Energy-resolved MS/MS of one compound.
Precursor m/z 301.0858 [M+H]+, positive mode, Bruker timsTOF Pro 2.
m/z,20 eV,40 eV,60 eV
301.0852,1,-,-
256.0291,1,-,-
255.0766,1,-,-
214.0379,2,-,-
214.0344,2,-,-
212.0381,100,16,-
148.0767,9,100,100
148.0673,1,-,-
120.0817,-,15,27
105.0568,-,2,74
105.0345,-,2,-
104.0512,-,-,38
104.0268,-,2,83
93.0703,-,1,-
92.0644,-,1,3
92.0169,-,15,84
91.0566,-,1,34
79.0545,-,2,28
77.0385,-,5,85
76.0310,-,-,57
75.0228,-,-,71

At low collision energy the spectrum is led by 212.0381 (C9H10NO3S+); at high energy, 148.0767 (C9H10NO+) takes over.
1. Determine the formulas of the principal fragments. 212.0381 C9H10NO3S+; 148.0767 C9H10NO+; 120.0817 C8H10N+; 104.0268 C7H4O+; 92.0169 C2H6NOS+; 79.0545 C6H7+; 77.0385 C6H5+; 76.0310 C6H4+
2. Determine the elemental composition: C12H16N2O5S
3. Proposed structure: CC(NC(=O)c1ccc(S(=O)(=O)N(C)C)cc1)C(=O)O
4. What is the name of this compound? 2-{[4-(dimethylsulfamoyl)phenyl]formamido}propanoic acid
